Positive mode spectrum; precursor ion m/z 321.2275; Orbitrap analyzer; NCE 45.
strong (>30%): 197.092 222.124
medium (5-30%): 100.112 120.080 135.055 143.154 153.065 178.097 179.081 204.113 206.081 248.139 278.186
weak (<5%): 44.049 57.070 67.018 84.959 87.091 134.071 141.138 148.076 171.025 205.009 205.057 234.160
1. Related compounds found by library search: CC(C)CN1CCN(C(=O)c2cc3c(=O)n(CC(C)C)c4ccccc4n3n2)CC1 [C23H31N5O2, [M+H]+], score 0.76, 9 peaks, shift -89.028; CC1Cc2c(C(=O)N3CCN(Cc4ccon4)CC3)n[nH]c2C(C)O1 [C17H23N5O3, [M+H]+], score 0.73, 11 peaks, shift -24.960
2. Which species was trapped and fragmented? [M+H]+
3. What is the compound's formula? C17H28N4O2
4. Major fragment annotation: 222.124 C11H16N3O2+; 178.097 C9H12N3O+; 135.055 C7H7N2O+
5. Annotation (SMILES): CC(C)CN1CCN(C(=O)c2n[nH]c3c2CC(C)OC3C)CC1
